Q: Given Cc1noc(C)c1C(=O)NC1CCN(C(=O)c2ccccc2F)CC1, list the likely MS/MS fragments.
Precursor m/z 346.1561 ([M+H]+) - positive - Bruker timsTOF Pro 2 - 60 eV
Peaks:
123.025,100.0 95.030,63.1 82.029,12.6 75.024,10.8 74.016,6.5
Collision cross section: 184.4
